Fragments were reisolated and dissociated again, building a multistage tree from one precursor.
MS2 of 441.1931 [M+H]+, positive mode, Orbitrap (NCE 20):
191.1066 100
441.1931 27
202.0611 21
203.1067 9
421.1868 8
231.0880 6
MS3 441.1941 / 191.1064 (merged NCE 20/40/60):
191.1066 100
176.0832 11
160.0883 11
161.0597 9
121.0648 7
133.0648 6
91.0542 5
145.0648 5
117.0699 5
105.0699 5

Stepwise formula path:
C23H26FN4O4+, minus C11H11FN4O2 gives C12H15O2+
formula	C23H25FN4O4
smiles	c1c(OC)cc(OC)cc1C1(F)CCN(C(=O)c2ccc(=O)n(-c3cnn(C)c3)c2)CC1
